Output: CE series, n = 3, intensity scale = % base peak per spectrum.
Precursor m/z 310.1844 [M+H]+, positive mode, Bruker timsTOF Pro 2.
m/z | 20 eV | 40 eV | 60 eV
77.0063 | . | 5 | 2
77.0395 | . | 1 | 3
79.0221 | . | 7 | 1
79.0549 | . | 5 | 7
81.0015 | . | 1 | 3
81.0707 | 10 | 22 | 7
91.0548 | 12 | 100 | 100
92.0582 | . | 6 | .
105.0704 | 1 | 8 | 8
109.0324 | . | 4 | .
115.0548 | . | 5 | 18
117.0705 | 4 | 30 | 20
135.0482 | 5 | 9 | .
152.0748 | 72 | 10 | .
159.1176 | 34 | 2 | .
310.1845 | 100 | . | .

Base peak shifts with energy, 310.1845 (C17H28NO2S+) first, then 91.0548 (C7H7+) at the top of the ramp.
FORMULA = C17H27NO2S
SMILES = CCS(=O)(=O)CC(C)NC1CCC(C)(c2ccccc2)C1
